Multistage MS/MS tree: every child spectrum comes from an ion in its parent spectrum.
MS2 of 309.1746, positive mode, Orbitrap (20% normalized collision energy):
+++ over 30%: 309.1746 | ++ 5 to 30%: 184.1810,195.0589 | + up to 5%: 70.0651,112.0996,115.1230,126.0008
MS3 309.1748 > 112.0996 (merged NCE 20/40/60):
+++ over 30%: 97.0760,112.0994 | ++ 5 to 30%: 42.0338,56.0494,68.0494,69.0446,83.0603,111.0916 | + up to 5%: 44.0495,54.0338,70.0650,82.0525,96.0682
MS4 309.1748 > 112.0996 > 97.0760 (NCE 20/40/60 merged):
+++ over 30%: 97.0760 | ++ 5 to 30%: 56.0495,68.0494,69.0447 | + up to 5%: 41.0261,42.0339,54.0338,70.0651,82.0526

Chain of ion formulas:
C15H25N4OS+ -(C9H13N2OS)-> C6H12N2+ -(CH3)-> C5H9N2+
1. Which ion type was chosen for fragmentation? [M+H]+
2. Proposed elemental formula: C15H24N4OS
3. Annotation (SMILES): CCN1CCN(C2CCN(C(=O)Cc3cncs3)C2)CC1
